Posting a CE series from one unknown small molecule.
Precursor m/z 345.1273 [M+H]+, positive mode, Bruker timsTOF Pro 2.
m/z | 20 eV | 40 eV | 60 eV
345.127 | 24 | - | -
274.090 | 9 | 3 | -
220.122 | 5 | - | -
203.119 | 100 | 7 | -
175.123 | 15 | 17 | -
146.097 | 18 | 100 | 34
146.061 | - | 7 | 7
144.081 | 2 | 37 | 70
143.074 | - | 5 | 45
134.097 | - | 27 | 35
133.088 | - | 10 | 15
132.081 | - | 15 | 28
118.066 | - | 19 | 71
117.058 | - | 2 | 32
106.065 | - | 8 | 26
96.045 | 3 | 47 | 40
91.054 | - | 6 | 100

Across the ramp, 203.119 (C12H15N2O+) is the base peak at the low end and 91.054 (C7H7+) at the high end.
- Main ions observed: 203.119 C12H15N2O+; 175.123 C11H15N2+; 146.097 C10H12N+; 144.081 C10H10N+; 143.074 C10H9N+; 134.097 C9H12N+; 132.081 C9H10N+; 118.066 C8H8N+
- Which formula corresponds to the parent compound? C18H20N2O3S
- Proposed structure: CN1CCC(Nc2cccc(CS(=O)(=O)c3ccccc3)c2)C1=O
